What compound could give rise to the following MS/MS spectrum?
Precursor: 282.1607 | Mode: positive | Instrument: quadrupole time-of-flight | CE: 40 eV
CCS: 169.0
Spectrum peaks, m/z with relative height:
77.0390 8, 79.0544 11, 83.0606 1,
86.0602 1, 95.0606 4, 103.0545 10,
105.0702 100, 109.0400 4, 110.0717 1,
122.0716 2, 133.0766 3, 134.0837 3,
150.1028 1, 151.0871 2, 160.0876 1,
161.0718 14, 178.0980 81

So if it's [M+H]+, the molecule itself is 282.1607 - 1.0073 = 281.1534 Da.
Formula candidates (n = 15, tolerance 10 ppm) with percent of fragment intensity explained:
C14H20FN3O2 -1.9 ppm, 99%
C17H19N3O +2.2 ppm, 99%
C7H17F2N9O +3.6 ppm, 89%
C10H16FN9 +7.7 ppm, 59%
C14H23N3OS -9.8 ppm, 99%
Parsimony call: C17H19N3O (+2.2 ppm, RDBE 10) beats C14H20FN3O2, which covers the fragments equally but needs more heteroatom kinds.
With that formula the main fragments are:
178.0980 C9H12N3O+, loss of C8H8
161.0718 C9H9N2O+, loss of C8H11N
133.0766 C8H9N2+, loss of C9H11NO
105.0702 C8H9+, loss of C9H11N3O
103.0545 C8H7+, loss of C9H13N3O
95.0606 C5H7N2+, loss of C12H13NO
79.0544 C6H7+, loss of C11H13N3O
77.0390 C6H5+, loss of C11H15N3O; phenyl
Pretty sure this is CC(Nc1ccc(N2CCCC2=O)cn1)c1ccccc1 - formula checks out as C17H19N3O.
Stereochemistry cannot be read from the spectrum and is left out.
